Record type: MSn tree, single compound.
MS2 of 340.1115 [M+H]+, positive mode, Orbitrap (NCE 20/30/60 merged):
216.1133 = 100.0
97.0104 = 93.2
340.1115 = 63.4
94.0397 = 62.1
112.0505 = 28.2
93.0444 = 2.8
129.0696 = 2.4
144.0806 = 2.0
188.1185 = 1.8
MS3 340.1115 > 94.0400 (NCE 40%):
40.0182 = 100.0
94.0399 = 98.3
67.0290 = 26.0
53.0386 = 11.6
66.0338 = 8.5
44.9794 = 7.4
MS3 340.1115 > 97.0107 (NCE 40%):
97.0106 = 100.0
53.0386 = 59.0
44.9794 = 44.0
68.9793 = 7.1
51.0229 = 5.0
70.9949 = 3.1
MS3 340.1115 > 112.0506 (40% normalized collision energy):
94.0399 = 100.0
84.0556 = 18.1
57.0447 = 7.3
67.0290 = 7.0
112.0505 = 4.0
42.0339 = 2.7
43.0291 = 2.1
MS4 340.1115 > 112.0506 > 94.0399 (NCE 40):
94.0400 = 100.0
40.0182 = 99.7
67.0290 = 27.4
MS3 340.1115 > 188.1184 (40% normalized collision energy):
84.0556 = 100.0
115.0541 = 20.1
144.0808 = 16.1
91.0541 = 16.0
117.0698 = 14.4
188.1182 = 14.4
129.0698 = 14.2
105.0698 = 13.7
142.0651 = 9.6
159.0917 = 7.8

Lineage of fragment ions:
C18H18N3O2S+ -(C14H14O2S)-> C4H4N3+
C18H18N3O2S+ -(C13H13N3O2)-> C5H5S+
C18H18N3O2S+ -(C14H12OS)-> C4H6N3O+ -(H2O)-> C4H4N3+
C18H18N3O2S+ -(C7H4O2S)-> C11H14N3+
Question: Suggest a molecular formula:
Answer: C18H17N3O2S
Question: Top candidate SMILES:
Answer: O=C(Cc1ccsc1)N1CC(c2ccccc2)C(c2ncon2)C1
